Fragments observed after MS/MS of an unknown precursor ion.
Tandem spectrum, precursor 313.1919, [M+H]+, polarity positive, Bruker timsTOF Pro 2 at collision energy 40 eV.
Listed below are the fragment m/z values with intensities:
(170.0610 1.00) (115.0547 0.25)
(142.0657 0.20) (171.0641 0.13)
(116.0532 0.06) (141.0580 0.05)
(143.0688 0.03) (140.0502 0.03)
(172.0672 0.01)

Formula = C19H24N2O2
Groups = amide, alcohol, nitrile, benzene ring, pyrrolidine
Name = 1-{4-[3-(hydroxymethyl)-3-(propan-2-yl)pyrrolidine-1-carbonyl]phenyl}cyclopropane-1-carbonitrile
Smiles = CC(C)C1(CO)CCN(C(=O)c2ccc(C3(C#N)CC3)cc2)C1
